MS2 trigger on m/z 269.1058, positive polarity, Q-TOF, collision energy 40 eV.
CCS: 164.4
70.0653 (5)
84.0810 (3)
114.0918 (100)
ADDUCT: [M+H]+
NEUTRAL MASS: 268.0979
FORMULA: C13H17ClN2O2
SMILES: CC(C(=O)Nc1cccc(Cl)c1)N1CCOCC1
